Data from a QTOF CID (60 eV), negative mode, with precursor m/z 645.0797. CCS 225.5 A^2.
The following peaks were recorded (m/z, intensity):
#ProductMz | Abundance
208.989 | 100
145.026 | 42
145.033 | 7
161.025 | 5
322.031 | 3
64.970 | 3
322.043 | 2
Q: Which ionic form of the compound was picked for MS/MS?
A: [2M-H]-
Q: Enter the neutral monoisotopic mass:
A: 323.0439
Q: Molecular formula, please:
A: C12H12F3NO4S
Q: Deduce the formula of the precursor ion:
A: C24H23F6N2O8S2-
Q: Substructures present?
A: carboxylic acid, sulfonamide, benzene ring, pyrrolidine, trifluoromethyl
Q: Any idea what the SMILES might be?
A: O=C(O)C1CCCN1S(=O)(=O)c1cccc(C(F)(F)F)c1
